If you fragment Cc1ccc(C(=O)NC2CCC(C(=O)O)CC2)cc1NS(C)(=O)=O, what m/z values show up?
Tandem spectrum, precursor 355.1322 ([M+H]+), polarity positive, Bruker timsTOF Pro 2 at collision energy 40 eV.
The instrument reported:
79.054:361 81.069:832 105.060:999 186.059:622 212.038:633 230.069:511 275.174:22
